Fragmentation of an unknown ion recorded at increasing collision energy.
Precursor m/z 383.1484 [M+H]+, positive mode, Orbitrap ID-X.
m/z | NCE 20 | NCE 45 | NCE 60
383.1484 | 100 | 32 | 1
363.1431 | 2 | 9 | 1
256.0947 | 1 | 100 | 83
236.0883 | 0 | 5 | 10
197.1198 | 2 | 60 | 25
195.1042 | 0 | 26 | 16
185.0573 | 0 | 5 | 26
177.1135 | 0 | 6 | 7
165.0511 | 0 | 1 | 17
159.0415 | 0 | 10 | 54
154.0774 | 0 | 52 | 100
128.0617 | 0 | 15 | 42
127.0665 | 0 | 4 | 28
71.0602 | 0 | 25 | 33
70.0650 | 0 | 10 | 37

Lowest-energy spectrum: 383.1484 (C18H19F4N4O+) on top. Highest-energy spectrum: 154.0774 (C7H9FN3+) on top.
Peak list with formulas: 256.0947 C13H13F3NO+; 197.1198 C9H14FN4+; 195.1042 C9H12FN4+; 159.0415 C8H6F3+; 154.0774 C7H9FN3+; 128.0617 C5H7FN3+; 70.0650 C4H8N+
Formula: C18H18F4N4O
Q: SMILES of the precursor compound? Cc1ncnc(N2CCN(C(=O)Cc3cccc(C(F)(F)F)c3)CC2)c1F
